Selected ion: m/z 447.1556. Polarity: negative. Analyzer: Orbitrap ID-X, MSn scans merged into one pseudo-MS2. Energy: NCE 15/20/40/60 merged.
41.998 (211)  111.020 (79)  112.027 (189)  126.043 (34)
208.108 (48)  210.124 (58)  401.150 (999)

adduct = [M+HCOO]-
neutral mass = 402.1571
formula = C19H23ClN6O2
fragments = 401.150 C19H22ClN6O2-, 210.124 C10H16N3O2-, 208.108 C10H14N3O2-, 111.020 C4H3N2O2-, 41.998 CNO-
neutral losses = CH2O2 (formic acid from the adduct) to 401.150
rdbe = 11
smiles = Cn1c(CN2CCC(C3(C)NC(=O)NC3=O)CC2)nnc1-c1ccc(Cl)cc1
